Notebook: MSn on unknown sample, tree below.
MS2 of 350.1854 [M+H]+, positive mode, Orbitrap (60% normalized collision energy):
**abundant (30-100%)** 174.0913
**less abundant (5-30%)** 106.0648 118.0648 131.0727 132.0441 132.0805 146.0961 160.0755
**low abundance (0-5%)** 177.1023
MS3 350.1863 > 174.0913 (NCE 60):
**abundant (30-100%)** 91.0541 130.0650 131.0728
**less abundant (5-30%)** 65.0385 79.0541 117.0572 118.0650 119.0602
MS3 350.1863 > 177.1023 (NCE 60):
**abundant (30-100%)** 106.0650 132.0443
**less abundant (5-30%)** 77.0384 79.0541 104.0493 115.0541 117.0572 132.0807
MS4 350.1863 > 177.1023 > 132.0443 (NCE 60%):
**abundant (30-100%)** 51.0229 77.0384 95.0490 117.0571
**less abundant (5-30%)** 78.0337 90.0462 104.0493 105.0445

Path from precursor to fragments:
C21H24N3O2+ -(C10H12N2O)-> C11H12NO+
C21H24N3O2+ -(C11H11NO)-> C10H13N2O+ -(C2H7N)-> C8H6NO+
Question: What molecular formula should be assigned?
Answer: C21H23N3O2
Question: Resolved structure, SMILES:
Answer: Cc1ccc(N2CC(NC(=O)N3CCCc4ccccc43)CC2=O)cc1
